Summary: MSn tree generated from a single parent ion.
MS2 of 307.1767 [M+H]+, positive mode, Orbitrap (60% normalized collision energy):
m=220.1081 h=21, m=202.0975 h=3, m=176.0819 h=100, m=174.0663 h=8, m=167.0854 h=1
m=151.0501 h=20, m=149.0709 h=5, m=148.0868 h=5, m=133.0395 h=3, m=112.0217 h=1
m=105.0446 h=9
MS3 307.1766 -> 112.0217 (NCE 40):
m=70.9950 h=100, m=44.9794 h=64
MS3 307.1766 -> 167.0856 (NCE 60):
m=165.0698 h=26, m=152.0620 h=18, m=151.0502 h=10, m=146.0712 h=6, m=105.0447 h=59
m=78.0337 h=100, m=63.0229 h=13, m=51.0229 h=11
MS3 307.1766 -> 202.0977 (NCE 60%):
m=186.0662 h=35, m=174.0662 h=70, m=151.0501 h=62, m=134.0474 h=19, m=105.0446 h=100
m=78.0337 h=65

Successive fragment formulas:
C15H23N4O3+ -(C4H11NO2)-> C11H12N3O+
1. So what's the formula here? C15H22N4O3
2. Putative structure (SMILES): Cc1nc(N2CCOCC2)ccc1NC(=O)N1CC(CO)C1
